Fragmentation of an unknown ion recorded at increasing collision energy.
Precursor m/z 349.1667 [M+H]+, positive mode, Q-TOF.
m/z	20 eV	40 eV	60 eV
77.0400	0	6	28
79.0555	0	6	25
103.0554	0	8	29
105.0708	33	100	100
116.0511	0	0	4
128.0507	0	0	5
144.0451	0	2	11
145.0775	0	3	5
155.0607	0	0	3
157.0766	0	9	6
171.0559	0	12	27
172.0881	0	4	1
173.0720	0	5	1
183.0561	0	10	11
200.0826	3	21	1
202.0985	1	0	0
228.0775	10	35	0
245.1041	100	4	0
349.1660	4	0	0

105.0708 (C8H9+) becomes the base peak at high energy, while 245.1041 (C12H13N4O2+) holds that role at low energy.
Main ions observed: 245.1041 C12H13N4O2+, 228.0775 C12H10N3O2+, 200.0826 C11H10N3O+, 183.0561 C11H7N2O+, 171.0559 C10H7N2O+, 144.0451 C9H6NO+, 105.0708 C8H9+, 103.0554 C8H7+. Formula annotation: C20H20N4O2. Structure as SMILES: CC(NC(=O)Cn1cc(C(N)=O)c(-c2ccccc2)n1)c1ccccc1. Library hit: 3-phenyl-1-{[(1-phenylethyl)carbamoyl]methyl}-1H-pyrazole-4-carboxamide.
